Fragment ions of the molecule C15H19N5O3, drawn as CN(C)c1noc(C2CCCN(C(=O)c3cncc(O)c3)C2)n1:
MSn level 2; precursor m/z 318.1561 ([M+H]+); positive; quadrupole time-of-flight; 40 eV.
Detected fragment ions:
intense	94.0294, 122.0240
moderate	205.0977
